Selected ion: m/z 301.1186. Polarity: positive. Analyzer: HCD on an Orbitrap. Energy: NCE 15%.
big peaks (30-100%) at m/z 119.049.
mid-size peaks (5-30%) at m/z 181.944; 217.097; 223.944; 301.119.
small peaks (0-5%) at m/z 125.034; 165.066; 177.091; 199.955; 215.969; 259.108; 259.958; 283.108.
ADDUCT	[M+H]+
CANDIDATE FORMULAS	C16H16N2O4 (+1.1 ppm), C9H22ClN4O3P (-1.6 ppm), C13H20ClF3O2 (+3.1 ppm), C12H20F3O3P (+3.7 ppm), C12H23F2O2PS (-3.7 ppm); 20 CHNOPSFCl formulas within 5 ppm
FORMULA	C16H16N2O4
PRECURSOR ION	C16H17N2O4+
FRAGMENTS	119.049 C8H7O+
GROUPS	amide, benzene ring
SMILES	CC(=NNC(=O)c1cccc(C)c1)c1c(O)cc(C)oc1=O
